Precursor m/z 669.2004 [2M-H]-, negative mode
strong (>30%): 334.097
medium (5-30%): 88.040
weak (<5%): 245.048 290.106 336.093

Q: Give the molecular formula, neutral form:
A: C16H18ClN3O3
Q: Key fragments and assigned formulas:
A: 334.097 C16H17ClN3O3-; 290.106 C15H17ClN3O-; 88.040 C3H6NO2-
Q: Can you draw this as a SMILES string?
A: Cc1nn(-c2ccc(Cl)cc2)c(C)c1CC(=O)N(C)CC(=O)O
Q: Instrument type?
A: Bruker timsTOF Pro 2
Q: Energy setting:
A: stepped 20/40/60 eV
Q: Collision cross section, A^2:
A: 245.0
